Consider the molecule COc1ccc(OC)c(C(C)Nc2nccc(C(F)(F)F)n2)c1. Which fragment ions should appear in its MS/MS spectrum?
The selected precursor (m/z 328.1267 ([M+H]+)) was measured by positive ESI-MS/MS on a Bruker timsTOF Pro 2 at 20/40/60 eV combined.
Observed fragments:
msms <- data.frame(mzs = c(77.039, 79.055, 91.055, 103.055, 105.070, 120.057, 135.045, 135.081, 150.068, 164.044, 165.092, 190.059),
  intensities = c(9, 9, 3, 9, 14, 4, 24, 4, 54, 5, 100, 18))
